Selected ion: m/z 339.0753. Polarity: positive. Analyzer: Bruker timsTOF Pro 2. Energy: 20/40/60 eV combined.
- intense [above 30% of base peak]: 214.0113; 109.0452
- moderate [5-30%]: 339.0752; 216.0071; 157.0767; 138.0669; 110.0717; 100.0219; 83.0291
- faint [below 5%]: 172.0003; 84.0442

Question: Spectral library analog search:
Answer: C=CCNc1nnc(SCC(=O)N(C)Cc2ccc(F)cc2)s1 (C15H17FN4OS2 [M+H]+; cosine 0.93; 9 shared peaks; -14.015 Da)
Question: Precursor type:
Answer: [M+H]+
Question: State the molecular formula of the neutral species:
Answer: C14H15FN4OS2
Question: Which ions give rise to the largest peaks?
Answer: 172.0003 C5H6N3S2+; 109.0452 C7H6F+
Question: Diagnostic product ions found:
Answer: 109.0452 = fluorobenzyl
Question: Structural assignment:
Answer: O=C(CSc1nnc(NC2CC2)s1)NCc1ccc(F)cc1
